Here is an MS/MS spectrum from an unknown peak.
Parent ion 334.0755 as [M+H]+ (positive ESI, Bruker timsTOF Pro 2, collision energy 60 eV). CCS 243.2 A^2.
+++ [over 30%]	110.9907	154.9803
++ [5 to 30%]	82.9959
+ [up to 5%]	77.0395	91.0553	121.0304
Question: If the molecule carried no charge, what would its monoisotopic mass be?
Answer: 333.0671
Question: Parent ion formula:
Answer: C16H16NO5S+
Question: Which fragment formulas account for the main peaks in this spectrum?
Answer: 154.9803 C6H3O3S+, 110.9907 C5H3OS+, 91.0553 C7H7+, 82.9959 C4H3S+, 77.0395 C6H5+
Question: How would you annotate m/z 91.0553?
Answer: C7H7+
Question: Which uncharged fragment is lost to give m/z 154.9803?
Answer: C10H13NO2
Question: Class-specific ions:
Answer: 77.0395 = phenyl
Question: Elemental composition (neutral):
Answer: C16H15NO5S
Question: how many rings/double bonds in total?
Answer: 10
Question: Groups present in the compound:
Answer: carboxylic acid, amide, benzene ring, thiophene
Question: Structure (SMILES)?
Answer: CN(CC1COc2ccccc2O1)C(=O)c1ccc(C(=O)O)s1
Question: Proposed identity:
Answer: 5-{[(2,3-dihydro-1,4-benzodioxin-2-yl)methyl](methyl)carbamoyl}thiophene-2-carboxylic acid
